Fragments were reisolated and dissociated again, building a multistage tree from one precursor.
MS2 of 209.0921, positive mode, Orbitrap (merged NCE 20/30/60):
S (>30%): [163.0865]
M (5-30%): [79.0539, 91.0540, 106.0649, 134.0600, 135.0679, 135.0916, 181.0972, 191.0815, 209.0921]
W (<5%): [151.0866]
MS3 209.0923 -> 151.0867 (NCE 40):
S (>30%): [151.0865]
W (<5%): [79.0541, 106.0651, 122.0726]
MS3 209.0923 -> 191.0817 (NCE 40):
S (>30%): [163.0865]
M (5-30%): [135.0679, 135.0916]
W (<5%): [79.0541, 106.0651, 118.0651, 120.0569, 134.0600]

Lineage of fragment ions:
C10H13N2O3+ -(C2H2O2)-> C8H11N2O+
C10H13N2O3+ -(H2O)-> C10H11N2O2+
Question: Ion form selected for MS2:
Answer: [M+H]+
Question: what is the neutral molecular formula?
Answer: C10H12N2O3
Question: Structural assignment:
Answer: O=C(O)Cn1ncc2c(c1=O)CCCC2
